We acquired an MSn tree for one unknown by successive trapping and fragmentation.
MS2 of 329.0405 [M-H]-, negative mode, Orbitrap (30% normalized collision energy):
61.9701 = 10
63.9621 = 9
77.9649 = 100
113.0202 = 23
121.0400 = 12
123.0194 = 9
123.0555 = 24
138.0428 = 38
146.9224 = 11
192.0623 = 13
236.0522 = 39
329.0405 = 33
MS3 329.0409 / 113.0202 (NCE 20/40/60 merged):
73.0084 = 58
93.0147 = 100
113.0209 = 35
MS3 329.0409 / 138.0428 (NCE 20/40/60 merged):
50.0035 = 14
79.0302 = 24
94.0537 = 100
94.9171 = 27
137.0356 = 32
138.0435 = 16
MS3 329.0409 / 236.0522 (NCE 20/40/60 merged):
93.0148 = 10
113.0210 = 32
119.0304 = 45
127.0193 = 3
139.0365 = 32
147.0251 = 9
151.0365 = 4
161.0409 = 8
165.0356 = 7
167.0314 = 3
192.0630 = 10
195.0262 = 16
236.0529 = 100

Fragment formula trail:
C13H11F2N2O4S-, minus C7H8N2O4S gives C6H3F2-
C13H11F2N2O4S-, minus C7H5F2O2S gives C6H6N2O2-
C13H11F2N2O4S-, minus CH3NO2S gives C12H8F2NO2-
Proposed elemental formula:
C13H12F2N2O4S
What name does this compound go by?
2,5-DIFLUOROBENZYL 2,5-DIMETHYL-2H-1,2,6-THIADIAZINE-4-CARBOXYLATE 1,1-DIOXIDE
Propose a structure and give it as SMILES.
CC1=NS(=O)(=O)N(C)C=C1C(=O)OCc1cc(F)ccc1F
